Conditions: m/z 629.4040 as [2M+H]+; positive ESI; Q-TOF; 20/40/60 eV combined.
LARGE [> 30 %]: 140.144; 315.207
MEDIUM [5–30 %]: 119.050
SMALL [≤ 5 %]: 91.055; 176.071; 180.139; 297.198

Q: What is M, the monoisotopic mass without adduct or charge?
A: 314.1994
Q: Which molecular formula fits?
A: C19H26N2O2
Q: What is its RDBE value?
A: 8
Q: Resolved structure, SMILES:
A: Cc1ccccc1C(=O)NCC(=O)N1CCC2(CCC(C)C2)C1
